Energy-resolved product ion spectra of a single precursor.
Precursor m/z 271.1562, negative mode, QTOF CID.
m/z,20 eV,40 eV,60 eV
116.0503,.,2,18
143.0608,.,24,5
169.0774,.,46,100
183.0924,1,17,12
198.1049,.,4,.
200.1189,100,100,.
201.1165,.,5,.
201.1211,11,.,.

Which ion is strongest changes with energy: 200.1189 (C12H14N3-) at the low end, 169.0774 (C11H9N2-) at the high end.
- How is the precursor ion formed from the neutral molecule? [M-H]-
- What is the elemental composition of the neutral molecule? C15H20N4O
- Putative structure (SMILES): CCNC(=O)NC(CC)c1nc(-c2ccccc2)c[nH]1
- Which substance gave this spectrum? 3-ethyl-1-[1-(4-phenyl-1H-imidazol-2-yl)propyl]urea
